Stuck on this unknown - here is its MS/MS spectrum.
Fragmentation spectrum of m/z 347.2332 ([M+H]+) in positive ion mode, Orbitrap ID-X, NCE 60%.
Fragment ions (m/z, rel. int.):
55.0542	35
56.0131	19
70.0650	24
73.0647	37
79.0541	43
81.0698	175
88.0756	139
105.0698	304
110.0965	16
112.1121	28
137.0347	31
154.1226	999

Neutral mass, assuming [M+H]+: 347.2332 - 1.0073 = 346.2259 Da.
Candidates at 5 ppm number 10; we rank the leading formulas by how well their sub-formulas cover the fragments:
C20H30N2O3 +0.8 ppm, 100%
C13H30N8OS -1.2 ppm, 98%
C14H31N6O2P +3.8 ppm, 98%
Formula C20H30N2O3 matches the most product ion signal (+0.8 ppm, 7 rings plus double bonds).
Product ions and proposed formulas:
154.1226 C9H16NO+, loss of C11H15NO2
105.0698 C8H9+, loss of C12H22N2O3
88.0756 C4H10NO+, loss of C16H21NO2
81.0698 C6H9+, loss of C14H22N2O3
79.0541 C6H7+, loss of C14H24N2O3
73.0647 C4H9O+, loss of C16H22N2O2
55.0542 C4H7+, loss of C16H24N2O3
Substructures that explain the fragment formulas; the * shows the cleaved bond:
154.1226 *C1(N2CCOCC2)CCCC1
105.0698 *Cc1cccc(C*)c1
88.0756 *N1CCOCC1
81.0698 *CC1(*)CCCC1
The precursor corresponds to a C20H30N2O3 species with structure COCc1cccc(CNC(=O)CC2(N3CCOCC3)CCCC2)c1.
